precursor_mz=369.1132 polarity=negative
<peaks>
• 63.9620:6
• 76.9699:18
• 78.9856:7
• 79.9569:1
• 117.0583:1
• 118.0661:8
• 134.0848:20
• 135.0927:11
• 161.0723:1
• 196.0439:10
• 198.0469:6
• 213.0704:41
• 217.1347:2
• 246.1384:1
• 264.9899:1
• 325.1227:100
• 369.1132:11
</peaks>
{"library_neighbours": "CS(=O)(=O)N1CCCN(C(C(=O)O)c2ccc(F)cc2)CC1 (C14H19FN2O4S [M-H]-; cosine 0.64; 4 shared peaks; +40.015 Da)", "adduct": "[M-H]-", "formula": "C16H22N2O6S", "smiles": "CC(NC(=O)C1(C(=O)O)CCOCC1)c1cccc(NS(C)(=O)=O)c1", "name": "4-{[1-(3-methanesulfonamidophenyl)ethyl]carbamoyl}oxane-4-carboxylic acid", "instrument": "Orbitrap ID-X", "collision_energy": "merged NCE 15/20/60"}
